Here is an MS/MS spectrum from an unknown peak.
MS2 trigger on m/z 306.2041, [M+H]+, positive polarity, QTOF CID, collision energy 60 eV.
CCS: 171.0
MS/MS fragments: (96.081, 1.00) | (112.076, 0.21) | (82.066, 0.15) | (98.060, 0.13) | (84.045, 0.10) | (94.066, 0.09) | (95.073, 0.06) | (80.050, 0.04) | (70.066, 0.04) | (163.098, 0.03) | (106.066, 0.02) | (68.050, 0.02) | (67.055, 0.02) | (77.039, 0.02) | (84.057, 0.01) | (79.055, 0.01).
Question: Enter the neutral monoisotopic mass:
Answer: 305.1964
Question: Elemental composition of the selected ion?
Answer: C14H24N7O+
Question: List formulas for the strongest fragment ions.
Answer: 112.076 C6H10NO+; 98.060 C5H8NO+; 96.081 C6H10N+; 84.045 C4H6NO+; 82.066 C5H8N+
Question: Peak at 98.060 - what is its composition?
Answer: C5H8NO+
Question: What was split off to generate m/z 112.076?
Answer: C8H14N6
Question: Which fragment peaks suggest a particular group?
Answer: 70.066 = pyrrolinium (proline/pyrrolidine immonium)
Question: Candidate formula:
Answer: C14H23N7O
Question: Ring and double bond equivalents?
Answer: 7
Question: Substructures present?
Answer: alcohol, tertiary amine, pyrrolidine
Question: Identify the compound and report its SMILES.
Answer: CC(C)Cn1ncnc1CN1CCC(O)(Cn2ccnn2)C1
